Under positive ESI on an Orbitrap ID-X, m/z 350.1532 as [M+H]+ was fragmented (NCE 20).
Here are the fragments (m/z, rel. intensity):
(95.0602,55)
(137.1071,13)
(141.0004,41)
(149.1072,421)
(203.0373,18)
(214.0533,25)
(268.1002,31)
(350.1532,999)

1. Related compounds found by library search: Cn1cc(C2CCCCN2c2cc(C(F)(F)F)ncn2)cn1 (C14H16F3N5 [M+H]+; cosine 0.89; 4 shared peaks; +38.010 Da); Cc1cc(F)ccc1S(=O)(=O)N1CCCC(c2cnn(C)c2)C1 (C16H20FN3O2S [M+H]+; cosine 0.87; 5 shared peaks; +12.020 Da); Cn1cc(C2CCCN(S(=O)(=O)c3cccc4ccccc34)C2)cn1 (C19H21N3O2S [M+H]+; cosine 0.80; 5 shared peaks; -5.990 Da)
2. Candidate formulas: C17H23N3O3S (-0.3 ppm), C25H19NO (-2.1 ppm), C12H26F3N3OS2 (-2.9 ppm); 33 CHNOPSFCl formulas within 5 ppm
3. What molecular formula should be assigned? C17H23N3O3S
4. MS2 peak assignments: 268.1002 C13H18NO3S+; 149.1072 C9H13N2+; 141.0004 C6H5O2S+; 95.0602 C5H7N2+
5. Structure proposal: CCOc1ccccc1S(=O)(=O)N1CCCC(c2cnn(C)c2)C1
